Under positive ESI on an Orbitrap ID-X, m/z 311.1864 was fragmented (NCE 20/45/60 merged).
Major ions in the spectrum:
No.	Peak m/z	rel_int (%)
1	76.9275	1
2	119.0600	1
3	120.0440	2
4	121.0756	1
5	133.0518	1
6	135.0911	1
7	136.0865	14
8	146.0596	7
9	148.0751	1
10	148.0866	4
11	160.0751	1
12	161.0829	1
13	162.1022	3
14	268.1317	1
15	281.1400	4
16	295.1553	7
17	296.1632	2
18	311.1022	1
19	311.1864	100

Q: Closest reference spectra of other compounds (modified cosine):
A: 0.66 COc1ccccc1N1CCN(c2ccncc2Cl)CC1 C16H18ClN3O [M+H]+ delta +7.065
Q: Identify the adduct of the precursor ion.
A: [M+H]+
Q: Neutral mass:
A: 310.1794
Q: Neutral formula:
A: C18H22N4O
Q: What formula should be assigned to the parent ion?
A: C18H23N4O+
Q: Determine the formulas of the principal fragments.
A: 295.1553 C17H19N4O+, 146.0596 C9H8NO+, 136.0865 C7H10N3+
Q: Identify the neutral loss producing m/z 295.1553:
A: CH4
Q: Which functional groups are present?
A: methoxy; aniline nitrogen; benzene ring; piperazine; pyrimidine
Q: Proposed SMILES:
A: C1CC1c1nccc(N2CCN(c3ccccc3OC)CC2)n1
